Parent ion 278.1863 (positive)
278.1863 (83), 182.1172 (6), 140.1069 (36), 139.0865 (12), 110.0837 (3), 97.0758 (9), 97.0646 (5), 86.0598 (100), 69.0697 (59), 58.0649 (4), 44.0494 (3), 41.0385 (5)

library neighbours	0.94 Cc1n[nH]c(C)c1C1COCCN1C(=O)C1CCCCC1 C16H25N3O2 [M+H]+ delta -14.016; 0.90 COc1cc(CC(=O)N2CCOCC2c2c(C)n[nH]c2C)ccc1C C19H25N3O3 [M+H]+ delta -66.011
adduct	[M+H]+
neutral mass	277.1790
formula	C15H23N3O2
precursor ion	C15H24N3O2+
smiles	C1(c2c(C)n[nH]c2C)COCCN1C(=O)C1CCCC1
instrument	Orbitrap ID-X, MSn scans merged into one pseudo-MS2
collision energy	stepped or merged NCE 20/30/40/60
